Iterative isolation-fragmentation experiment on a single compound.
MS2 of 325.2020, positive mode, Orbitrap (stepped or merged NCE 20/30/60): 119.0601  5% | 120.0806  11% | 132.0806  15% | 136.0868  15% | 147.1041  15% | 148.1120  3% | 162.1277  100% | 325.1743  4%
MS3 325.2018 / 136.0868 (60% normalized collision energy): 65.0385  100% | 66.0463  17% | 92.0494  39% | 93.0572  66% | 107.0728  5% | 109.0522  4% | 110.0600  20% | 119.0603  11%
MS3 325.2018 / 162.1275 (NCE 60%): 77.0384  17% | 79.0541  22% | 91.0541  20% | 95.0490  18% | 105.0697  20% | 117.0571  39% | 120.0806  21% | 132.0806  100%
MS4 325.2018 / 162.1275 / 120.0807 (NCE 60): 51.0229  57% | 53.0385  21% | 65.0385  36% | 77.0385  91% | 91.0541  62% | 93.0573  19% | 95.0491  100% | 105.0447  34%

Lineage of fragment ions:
C19H25N4O+, minus C12H15NO gives C7H10N3+
C19H25N4O+, minus C8H9N3O gives C11H16N+, minus C3H6 gives C8H10N+
{"adduct": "[M+H]+", "formula": "C19H24N4O", "smiles": "CCC(Nc1ccc(C)cc1C)C(=O)NN=Cc1cccc(C)n1"}
